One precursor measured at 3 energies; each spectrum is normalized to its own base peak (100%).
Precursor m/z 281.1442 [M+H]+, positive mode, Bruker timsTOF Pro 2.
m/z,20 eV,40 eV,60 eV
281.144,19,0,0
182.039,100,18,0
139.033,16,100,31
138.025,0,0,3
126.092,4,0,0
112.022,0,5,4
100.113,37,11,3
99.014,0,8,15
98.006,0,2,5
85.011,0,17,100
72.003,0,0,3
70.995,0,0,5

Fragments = 182.039 C7H8N3OS+; 139.033 C6H7N2S+; 100.113 C6H14N+
Formula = C13H20N4OS
Smiles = CCC1(C)CN(C(=O)NCc2nnc(C3CC3)s2)C1
